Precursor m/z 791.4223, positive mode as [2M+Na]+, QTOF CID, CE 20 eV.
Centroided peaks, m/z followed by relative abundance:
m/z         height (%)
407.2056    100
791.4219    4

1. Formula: C21H28N4O3
